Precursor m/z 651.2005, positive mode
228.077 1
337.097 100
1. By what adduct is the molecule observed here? [2M+Na]+
2. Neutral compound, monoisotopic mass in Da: 314.1067
3. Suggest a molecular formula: C17H15FN2O3
4. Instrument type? Bruker timsTOF Pro 2
5. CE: 20/40/60 eV combined
6. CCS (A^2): 235.4
